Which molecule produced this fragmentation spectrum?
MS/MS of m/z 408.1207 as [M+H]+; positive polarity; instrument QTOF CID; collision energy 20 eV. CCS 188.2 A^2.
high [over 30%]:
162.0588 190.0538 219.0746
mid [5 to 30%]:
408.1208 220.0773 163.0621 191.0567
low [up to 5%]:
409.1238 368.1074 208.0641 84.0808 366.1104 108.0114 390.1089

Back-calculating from [M+H]+, 408.1207 - 1.0073 yields a neutral mass of 407.1134 Da.
170 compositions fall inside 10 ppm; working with C16H20F3N3O4S (+1.9 ppm; RDBE 7).
How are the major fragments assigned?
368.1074 C16H19FN3O4S+, loss of F2H2
219.0746 C9H10F3N2O+, loss of C7H11NO3S
190.0538 C7H12NO3S+, loss of C9H9F3N2O
162.0588 C6H12NO2S+, loss of C10H9F3N2O2
Substructures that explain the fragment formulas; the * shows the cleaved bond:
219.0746 *Nc1ccc(NC(C)=O)cc1C(F)(F)F
190.0538 *C(=O)C1CCCN(S(C)(=O)=O)C1
162.0588 *C1CCCN(S(C)(=O)=O)C1
So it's CC(=O)Nc1ccc(NC(=O)C2CCCN(S(C)(=O)=O)C2)c(C(F)(F)F)c1, which fits C16H20F3N3O4S.
